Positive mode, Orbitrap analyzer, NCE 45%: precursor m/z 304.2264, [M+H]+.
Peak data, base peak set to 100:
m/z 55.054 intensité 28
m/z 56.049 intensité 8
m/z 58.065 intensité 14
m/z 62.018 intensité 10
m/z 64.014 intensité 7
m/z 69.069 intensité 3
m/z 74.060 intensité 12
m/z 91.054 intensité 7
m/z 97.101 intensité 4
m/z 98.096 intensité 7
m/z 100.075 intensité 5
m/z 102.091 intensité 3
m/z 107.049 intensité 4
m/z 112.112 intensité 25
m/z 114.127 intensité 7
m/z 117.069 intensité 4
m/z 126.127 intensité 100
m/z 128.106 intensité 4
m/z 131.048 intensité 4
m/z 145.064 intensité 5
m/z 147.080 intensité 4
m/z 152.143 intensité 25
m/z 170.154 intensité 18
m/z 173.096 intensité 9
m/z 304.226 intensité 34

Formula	C19H29NO2
Smiles	CC1CCCC(C)N1CC(O)COc1ccccc1CC=C
